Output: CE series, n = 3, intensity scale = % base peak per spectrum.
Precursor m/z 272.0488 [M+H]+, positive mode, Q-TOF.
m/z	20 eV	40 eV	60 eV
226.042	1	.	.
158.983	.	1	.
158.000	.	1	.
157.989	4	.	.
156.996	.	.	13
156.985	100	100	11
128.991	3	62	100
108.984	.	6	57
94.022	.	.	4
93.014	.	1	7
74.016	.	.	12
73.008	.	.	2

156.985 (C7H3ClFO+) is most intense at low collision energy but is overtaken by 128.991 (C6H3ClF+) at high collision energy.
Top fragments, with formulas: 156.985 C7H3ClFO+, 128.991 C6H3ClF+, 108.984 C6H2Cl+, 74.016 C6H2+. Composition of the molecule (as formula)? C12H11ClFNO3. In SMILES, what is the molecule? O=C(O)CN(C(=O)c1cccc(F)c1Cl)C1CC1. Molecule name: 2-[1-(2-chloro-3-fluorophenyl)-N-cyclopropylformamido]acetic acid.
